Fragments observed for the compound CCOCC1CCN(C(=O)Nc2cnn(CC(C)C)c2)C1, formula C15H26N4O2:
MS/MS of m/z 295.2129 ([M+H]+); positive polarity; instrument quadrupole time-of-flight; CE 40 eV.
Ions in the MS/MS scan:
Dominant, over 30% at m/z 110.036 [C4H4N3O+].
Intermediate, 5 to 30% at m/z 84.082 [C5H10N+] 130.123 [C7H16NO+] 166.098 [C8H12N3O+].
Minor, up to 5% at m/z 82.041 [C3H4N3+].
Collision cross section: 182.8
